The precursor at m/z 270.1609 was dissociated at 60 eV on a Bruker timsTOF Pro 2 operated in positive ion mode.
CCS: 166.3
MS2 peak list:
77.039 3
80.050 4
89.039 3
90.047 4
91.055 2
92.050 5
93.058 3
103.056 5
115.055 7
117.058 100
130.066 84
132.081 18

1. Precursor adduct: [M+H]+
2. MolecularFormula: C16H19N3O
3. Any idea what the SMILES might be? c1cncc(C2CCCN2Cc2ncc(C3CC3)o2)c1
